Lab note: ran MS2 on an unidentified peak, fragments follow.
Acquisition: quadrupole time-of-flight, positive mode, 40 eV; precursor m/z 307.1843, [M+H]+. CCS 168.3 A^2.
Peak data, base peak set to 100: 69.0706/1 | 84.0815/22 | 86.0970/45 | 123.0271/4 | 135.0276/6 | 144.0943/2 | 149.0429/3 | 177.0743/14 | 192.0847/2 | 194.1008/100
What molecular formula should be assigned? C17H26N2OS. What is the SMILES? CC(C)(C)C(N)C(=O)N1CCC(CSc2ccccc2)C1.
